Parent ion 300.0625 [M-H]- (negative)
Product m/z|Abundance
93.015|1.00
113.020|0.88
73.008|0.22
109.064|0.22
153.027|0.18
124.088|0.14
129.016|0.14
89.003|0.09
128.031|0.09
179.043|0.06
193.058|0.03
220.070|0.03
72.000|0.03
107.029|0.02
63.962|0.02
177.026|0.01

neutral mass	301.0697
candidate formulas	C12H13F2N3O2S (+0.4 ppm), C10H18F2NO3PS (-5.1 ppm), C14H14ClF2NO2 (+5.5 ppm); 48 CHNOPSFCl formulas within 10 ppm
formula	C12H13F2N3O2S
fragments	113.020 C6H3F2-; 93.015 C6H2F-; 73.008 C6H-
smiles	Cc1nn(C)c(NS(=O)(=O)c2cc(F)cc(F)c2)c1C
instrument	Bruker timsTOF Pro 2
collision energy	60 eV
ccs	159.1
